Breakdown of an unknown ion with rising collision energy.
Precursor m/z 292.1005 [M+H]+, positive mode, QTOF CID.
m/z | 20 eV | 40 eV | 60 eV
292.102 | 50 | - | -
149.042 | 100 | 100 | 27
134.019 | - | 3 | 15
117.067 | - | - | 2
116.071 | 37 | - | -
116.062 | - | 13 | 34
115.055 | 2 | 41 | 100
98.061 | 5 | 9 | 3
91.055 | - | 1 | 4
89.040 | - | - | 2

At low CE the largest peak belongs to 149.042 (C9H9S+); by high CE, 115.055 (C9H7+) is largest.
1. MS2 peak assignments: 149.042 C9H9S+, 134.019 C8H6S+, 116.071 C5H10NO2+, 115.055 C9H7+
2. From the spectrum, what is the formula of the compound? C15H17NO3S
3. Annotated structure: O=C(O)C1CCN(C(=O)C2SCCc3ccccc32)C1
